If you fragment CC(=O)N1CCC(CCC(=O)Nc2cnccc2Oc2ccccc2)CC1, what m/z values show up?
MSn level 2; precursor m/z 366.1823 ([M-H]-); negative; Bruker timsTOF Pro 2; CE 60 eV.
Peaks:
strong (>30%): 108.0329 185.0719
medium (5-30%): 167.0613
weak (<5%): 183.0550 184.0641
